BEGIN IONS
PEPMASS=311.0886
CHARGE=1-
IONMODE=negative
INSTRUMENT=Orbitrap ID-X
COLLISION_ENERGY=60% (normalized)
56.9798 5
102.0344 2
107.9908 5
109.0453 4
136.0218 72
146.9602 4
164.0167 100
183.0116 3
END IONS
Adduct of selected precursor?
[M-H]-
Monoisotopic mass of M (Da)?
312.0966
Elemental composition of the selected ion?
C14H19N2O2S2-
Top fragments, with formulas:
164.0167 C8H6NOS-, 136.0218 C7H6NS-, 107.9908 C5H2NS-, 56.9798 C2HS-
Give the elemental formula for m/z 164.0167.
C8H6NOS-
Single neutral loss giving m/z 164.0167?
C6H13NOS
Molecular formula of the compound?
C14H20N2O2S2
Note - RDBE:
6
Substructures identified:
ester, methoxy, thiophene
Assigned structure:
CCCCNC(=S)Nc1sc2c(c1C(=O)OC)CCC2
